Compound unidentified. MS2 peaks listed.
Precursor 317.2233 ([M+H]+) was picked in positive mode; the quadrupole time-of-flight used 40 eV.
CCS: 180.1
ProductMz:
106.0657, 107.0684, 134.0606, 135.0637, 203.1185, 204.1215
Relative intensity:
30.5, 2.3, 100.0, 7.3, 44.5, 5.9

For [M+H]+ the neutral molecule weighs 317.2233 - 1.0073 = 316.2160.
13 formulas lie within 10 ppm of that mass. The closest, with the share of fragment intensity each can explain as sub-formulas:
C17H33O3P -2.2 ppm, 23%
C18H33ClO2 -2.8 ppm, 23%
C19H28N2O2 +3.0 ppm, 92%
C9H26F2N8O2 +4.3 ppm, 25%
C14H29ClN6 +5.7 ppm, 76%
Selected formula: C19H28N2O2 (error +3.0 ppm, RDBE 7).
Reading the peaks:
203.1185 C12H15N2O+, loss of C7H14O
134.0606 C8H8NO+, loss of C11H21NO
106.0657 C7H8N+, loss of C12H21NO2
Likely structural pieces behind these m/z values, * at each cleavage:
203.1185 *C1CCCN1Cc1ccc(C(N)=O)cc1
134.0606 *Cc1ccc(C(N)=O)cc1
All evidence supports C19H28N2O2 with the connectivity CC1(O)CCCCC1C1CCCN1Cc1ccc(C(N)=O)cc1.
